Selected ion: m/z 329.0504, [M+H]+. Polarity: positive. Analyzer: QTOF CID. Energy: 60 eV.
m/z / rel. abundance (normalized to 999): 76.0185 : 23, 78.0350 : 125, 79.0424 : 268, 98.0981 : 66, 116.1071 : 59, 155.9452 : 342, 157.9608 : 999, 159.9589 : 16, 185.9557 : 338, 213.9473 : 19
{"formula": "C13H17BrN2O3", "rdbe": "6", "smiles": "O=C(Cn1cc(Br)ccc1=O)N1CCCC(O)CC1"}
